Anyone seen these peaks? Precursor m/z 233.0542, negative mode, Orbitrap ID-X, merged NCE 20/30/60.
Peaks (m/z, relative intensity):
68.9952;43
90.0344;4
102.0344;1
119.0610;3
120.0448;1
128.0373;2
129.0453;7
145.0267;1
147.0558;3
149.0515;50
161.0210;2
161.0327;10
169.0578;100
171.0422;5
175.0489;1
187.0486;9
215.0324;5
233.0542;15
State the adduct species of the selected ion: [M-H]-. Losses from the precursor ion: CH2O2 (formic acid (or H2O + CO)) to 187.0486. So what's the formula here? C9H9F3N2O2. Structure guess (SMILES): O=C(O)Cn1nc(C(F)(F)F)c2c1CCC2.
